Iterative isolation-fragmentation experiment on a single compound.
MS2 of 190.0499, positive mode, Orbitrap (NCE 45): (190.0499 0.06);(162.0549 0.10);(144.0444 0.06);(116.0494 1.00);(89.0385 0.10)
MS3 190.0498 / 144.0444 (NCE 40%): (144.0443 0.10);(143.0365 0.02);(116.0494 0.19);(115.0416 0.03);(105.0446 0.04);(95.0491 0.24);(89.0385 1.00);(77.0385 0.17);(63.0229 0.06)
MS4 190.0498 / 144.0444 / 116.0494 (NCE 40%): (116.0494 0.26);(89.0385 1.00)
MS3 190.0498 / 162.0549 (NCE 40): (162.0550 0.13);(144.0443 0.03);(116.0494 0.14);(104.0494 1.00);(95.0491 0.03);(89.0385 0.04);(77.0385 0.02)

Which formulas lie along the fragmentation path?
C10H8NO3+, minus CH2O2 gives C9H6NO+, minus CO gives C8H6N+
C10H8NO3+, minus CO gives C9H8NO2+
Q: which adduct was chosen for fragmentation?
[M+H]+
Which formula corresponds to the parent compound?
C10H7NO3
Structure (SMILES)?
O=C(O)c1coc(-c2ccccc2)n1
